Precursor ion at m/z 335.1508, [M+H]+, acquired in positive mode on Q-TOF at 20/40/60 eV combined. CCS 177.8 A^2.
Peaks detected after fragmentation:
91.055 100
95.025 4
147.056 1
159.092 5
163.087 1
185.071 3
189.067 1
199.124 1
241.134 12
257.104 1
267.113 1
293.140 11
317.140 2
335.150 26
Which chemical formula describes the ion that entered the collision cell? C19H19N4O2+
Assign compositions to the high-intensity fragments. 293.140 C17H17N4O+; 159.092 C10H11N2+; 91.055 C7H7+
Which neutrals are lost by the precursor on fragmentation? C2H2O (ketene) to 293.140
What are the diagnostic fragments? 91.055 = benzyl/tropylium
Determine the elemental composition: C19H18N4O2
Calculate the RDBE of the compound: 13
Deduced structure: CC(=O)Nc1cccc(NC(=O)c2cnn(Cc3ccccc3)c2)c1
